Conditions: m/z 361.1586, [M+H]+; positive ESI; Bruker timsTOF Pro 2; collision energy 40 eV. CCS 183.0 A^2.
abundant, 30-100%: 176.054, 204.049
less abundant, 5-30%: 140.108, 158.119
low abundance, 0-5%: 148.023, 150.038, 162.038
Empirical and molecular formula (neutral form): C19H24N2O3S. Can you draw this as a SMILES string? O=C(O)CCC1CCCCN1C(=O)CCCc1nc2ccccc2s1. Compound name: 3-{1-[4-(1,3-benzothiazol-2-yl)butanoyl]piperidin-2-yl}propanoic acid.
